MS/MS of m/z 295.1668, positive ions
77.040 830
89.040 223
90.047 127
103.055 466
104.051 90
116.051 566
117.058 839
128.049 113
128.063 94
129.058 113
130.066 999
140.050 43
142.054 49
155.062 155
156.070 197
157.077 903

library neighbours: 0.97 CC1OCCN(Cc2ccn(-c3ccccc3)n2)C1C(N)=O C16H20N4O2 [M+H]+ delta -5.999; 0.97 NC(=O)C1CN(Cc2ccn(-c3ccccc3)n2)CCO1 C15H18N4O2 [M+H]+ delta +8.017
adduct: [M+H]+
candidate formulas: C16H18N6 (+0.8 ppm), C13H27FN2S2 (-1.5 ppm), C16H23FN2S (+9.9 ppm); 22 CHNOPSFCl formulas within 10 ppm
formula: C16H18N6
fragments: 157.077 C10H9N2+; 156.070 C10H8N2+; 155.062 C10H7N2+; 128.049 C9H6N+; 77.040 C6H5+
diagnostic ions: 77.040 = phenyl
groups: secondary amine; benzene ring; pyrazole
smiles: c1ccccc1-n1ccc(CNC2CCc3ncnn3C2)n1
instrument: Bruker timsTOF Pro 2
collision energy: 60 eV
ccs: 166.8
